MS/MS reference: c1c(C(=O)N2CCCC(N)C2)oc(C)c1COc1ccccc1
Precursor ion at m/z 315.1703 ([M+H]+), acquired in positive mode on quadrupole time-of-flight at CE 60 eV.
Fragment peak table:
77.039/20.3
79.055/17.2
82.066/11.7
91.055/44.6
107.049/100.0
115.054/62.3
116.062/50.2
121.029/28.2
131.050/18.0
141.070/35.2
144.057/91.8
215.071/87.3
